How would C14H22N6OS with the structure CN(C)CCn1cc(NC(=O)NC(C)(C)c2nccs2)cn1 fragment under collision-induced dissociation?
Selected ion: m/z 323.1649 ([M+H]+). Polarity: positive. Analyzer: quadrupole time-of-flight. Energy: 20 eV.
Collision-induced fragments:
- STRONG (30-100%): 126.0378 [C6H8NS+]	181.1093 [C8H13N4O+]	323.1662 [C14H23N6OS+]	198.1355 [C8H16N5O+]
- MEDIUM (5-30%): 143.0648 [C6H11N2S+]	155.1301 [C7H15N4+]	169.0441 [C7H9N2OS+]	72.0822 [C4H10N+]
CCS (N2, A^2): 184.8
